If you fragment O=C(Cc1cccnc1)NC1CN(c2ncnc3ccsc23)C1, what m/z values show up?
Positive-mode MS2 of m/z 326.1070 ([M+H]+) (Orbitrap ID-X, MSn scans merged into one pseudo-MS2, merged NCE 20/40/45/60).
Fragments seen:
strong (>30%): 326.1068 [C16H16N5OS+] 190.0432 [C9H8N3S+] 233.0492 [C10H9N4OS+]
medium (5-30%): 56.0494 [C3H6N+] 164.0275 [C7H6N3S+] 135.0010 [C6H3N2S+] 207.0699 [C9H11N4S+] 120.0442 [C7H6NO+] 92.0493 [C6H6N+] 65.0385 152.0275 [C6H6N3S+] 64.0181 [C4H2N+] 208.0539
weak (<5%): 94.0650 [C6H8N+] 107.9901 178.0433 [C8H8N3S+]
